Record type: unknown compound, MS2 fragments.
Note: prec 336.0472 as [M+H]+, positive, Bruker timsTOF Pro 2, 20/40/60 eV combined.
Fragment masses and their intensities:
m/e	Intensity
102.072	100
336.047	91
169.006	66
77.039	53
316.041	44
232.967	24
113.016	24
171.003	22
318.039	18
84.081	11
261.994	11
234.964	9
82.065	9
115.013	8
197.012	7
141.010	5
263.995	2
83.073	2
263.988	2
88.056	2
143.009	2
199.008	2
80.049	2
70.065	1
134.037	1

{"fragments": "316.041 C13H15ClNO4S+, 261.994 C9H9ClNO4S+, 232.967 C8H6ClO4S+, 141.010 C7H6ClO+, 102.072 C5H9FN+, 84.081 C5H10N+, 82.065 C5H8N+, 77.039 C6H5+", "formula": "C13H15ClFNO4S", "rdbe": "6", "groups": "carboxylic acid; sulfonamide; benzene ring; piperidine; aryl chloride", "smiles": "Cc1c(Cl)cc(S(=O)(=O)N2CCCC(F)C2)cc1C(=O)O"}
